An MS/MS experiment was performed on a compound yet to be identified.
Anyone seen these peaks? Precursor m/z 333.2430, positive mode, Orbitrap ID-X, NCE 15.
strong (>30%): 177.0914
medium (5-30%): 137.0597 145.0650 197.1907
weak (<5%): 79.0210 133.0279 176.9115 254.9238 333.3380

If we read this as [M+H-H2O]+, the neutral should be 333.2430 + 17.0033 = 350.2463 Da.
9 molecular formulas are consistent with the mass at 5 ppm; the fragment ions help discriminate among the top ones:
C14H34N6O2S -0.3 ppm, 72%
C18H35FO5 -1.6 ppm, 4%
C21H34O4 +1.7 ppm, 91%
C16H35ClN4O2 +4.1 ppm, 89%
C15H35N4O3P +4.6 ppm, 6%
Best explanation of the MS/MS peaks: C21H34O4 (+1.7 ppm, RDBE 5).
MS2 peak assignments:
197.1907 C13H25O+, loss of C8H8O2
177.0914 C11H13O2+, loss of C10H20O
145.0650 C10H9O+, loss of C11H24O2
137.0597 C8H9O2+, loss of C13H24O
133.0279 C8H5O2+, loss of C13H28O
Each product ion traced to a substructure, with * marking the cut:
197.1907 *CC(=O)CC(*)CCCCCCCCC
177.0914 *CC(=O)CCc1ccc(*)c(OC)c1
137.0597 *Cc1ccc(O)c(OC)c1
133.0279 *CCc1ccc(O)c(O*)c1
Thus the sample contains 10-Gingerol (C21H34O4), drawn as CCCCCCCCCC(O)CC(=O)CCc1ccc(O)c(OC)c1.
Classify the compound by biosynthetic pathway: Polyketides / Aromatic polyketides / Catechols with side chains
Give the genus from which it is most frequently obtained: Zingiber
